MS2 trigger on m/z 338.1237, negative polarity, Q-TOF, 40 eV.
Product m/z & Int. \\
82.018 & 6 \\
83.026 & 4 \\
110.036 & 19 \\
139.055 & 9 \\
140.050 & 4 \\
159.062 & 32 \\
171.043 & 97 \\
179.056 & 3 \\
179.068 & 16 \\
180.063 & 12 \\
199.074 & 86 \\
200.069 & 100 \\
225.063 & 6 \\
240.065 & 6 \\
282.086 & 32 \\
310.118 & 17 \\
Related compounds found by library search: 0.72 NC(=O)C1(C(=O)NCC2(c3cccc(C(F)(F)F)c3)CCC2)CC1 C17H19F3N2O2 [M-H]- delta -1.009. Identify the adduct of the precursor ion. [M-H]-. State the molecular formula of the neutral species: C15H16F3N5O. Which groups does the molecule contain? amide; benzene ring; trifluoromethyl. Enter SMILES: O=C(Cn1cnnn1)NCC1(c2cccc(C(F)(F)F)c2)CCC1. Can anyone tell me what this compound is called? 2-(1H-1,2,3,4-tetrazol-1-yl)-N-({1-[3-(trifluoromethyl)phenyl]cyclobutyl}methyl)acetamide.
